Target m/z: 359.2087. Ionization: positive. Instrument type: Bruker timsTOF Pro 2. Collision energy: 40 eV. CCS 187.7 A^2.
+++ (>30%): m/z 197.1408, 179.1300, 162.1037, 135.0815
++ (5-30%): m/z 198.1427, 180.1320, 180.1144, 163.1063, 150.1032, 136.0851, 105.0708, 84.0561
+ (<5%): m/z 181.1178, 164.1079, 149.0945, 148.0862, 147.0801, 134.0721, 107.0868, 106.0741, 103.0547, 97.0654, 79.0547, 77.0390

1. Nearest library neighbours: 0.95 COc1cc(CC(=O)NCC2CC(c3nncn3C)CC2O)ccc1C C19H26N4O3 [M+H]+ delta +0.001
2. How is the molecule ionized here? [M+H]+
3. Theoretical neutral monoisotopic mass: 358.2005
4. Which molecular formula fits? C19H26N4O3
5. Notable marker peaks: 77.0390 = phenyl
6. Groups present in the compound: amide; alcohol; methoxy; benzene ring
7. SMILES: n1cn(C)c(C2CC(O)C(CNC(=O)Cc3cc(C)ccc3OC)C2)n1
